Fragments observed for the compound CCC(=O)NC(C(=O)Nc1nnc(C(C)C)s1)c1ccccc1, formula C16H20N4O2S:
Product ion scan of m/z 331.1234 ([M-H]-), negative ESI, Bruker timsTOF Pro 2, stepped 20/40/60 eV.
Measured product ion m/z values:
331.1238[1000]
275.0974[262]
230.0937[87]
188.0714[677]
174.0672[357]
162.0922[140]
142.0445[967]
72.9876[81]
